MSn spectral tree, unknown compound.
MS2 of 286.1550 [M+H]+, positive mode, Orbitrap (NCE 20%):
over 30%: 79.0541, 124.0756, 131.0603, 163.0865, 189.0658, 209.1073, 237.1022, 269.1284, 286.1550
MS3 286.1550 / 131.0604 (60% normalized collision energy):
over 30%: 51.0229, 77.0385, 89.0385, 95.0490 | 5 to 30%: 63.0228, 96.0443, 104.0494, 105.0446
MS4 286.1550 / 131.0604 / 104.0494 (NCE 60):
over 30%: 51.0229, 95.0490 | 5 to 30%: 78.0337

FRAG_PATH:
C16H20N3O2+, minus C8H13NO2 gives C8H7N2+, minus CHN gives C7H6N+
formula	C16H19N3O2
smiles	COCc1ccc(-c2noc(C3CC(N)C4CC34)n2)cc1
